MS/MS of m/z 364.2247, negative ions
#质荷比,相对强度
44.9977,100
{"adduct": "[M+HCOO]-", "neutral_mass": "319.2260", "formula": "C18H29N3O2", "precursor_ion": "C19H30N3O4-", "smiles": "CCCc1nc(C)c(CNC(=O)NC2CC2C2CCCCC2)o1", "name": "3-[(1R,2S)-2-cyclohexylcyclopropyl]-1-[(4-methyl-2-propyl-1,3-oxazol-5-yl)methyl]urea", "instrument": "Orbitrap ID-X", "collision_energy": "NCE 60"}
